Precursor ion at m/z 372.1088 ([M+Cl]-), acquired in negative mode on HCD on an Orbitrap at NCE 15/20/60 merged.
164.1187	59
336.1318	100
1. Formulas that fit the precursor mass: C15H23N5S2 (-0.3 ppm), C13H25FN3O2PS (+1.4 ppm), C13H24ClN3O5 (-3.1 ppm); 23 CHNOPSFCl formulas within 5 ppm
2. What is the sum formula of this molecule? C15H23N5S2
3. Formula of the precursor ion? C15H23ClN5S2-
4. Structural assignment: Cc1cn2nc(NCC3(N4CCSCC4)CCCC3)sc2n1
